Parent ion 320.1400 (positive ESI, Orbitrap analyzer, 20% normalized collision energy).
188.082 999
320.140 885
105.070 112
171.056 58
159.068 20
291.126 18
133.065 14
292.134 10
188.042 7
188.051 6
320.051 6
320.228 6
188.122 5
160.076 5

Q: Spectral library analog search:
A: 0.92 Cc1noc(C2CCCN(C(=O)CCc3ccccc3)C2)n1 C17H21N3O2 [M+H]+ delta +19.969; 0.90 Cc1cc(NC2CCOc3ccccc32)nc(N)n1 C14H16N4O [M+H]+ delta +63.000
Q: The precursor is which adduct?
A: [M+H]+
Q: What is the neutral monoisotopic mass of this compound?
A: 319.1321
Q: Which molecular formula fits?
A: C19H17N3O2
Q: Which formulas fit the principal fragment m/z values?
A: 188.082 C10H10N3O+, 171.056 C10H7N2O+, 105.070 C8H9+
Q: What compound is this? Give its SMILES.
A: c1cc(O)c2nc(C=NNC(=O)CCc3ccccc3)ccc2c1
